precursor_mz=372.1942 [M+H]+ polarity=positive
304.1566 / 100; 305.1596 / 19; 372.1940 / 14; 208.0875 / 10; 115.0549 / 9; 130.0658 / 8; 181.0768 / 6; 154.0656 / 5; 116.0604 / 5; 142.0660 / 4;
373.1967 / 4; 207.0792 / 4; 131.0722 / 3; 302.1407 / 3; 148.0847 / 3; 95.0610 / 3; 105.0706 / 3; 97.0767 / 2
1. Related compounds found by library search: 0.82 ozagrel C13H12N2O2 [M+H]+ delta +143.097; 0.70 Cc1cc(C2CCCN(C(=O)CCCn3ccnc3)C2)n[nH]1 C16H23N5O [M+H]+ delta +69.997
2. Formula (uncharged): C21H21N7
3. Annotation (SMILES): Cc1cc(C)n(-c2cncc(N3Cc4ccccc4C(n4cccn4)C3)n2)n1
4. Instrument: Bruker timsTOF Pro 2
5. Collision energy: 20/40/60 eV combined
6. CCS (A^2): 183.1
